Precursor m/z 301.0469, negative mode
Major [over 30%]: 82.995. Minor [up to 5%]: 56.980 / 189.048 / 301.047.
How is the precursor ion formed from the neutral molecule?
[M-H]-
Formulas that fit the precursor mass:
C15H14N2OS2 (-1.9 ppm), C8H11FN8S2 (+3.2 ppm), C9H11ClN6O4 (+3.8 ppm); 33 CHNOPSFCl formulas within 5 ppm
Based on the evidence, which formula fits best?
C15H14N2OS2
Which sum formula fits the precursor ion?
C15H13N2OS2-
Deduced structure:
c1(C#N)c(NC(=O)c2cccs2)sc2c1CCCCC2
Which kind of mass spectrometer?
Orbitrap ID-X
Energy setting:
NCE 60
